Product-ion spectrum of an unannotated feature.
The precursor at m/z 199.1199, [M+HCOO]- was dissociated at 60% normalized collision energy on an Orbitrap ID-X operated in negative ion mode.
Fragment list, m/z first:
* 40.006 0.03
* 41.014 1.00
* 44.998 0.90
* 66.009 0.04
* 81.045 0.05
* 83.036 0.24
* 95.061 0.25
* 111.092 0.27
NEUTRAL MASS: 154.1218
PRECURSOR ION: C8H15N4O2-
FORMULA: C7H14N4
RDBE: 3
GROUPS: nitrile, guanidine
SMILES: CCC(C)(C)N=C(N)NC#N
NAME: Guancydine
